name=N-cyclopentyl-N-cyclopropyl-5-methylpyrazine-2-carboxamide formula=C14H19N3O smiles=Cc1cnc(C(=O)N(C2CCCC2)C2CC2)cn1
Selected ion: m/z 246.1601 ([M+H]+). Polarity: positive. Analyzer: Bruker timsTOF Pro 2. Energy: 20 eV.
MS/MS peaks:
HIGH (>30%): [246.161 178.098 160.088 121.040]
MID (5-30%): [150.068 135.093 124.113 93.045]
Ion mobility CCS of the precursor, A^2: 155.8
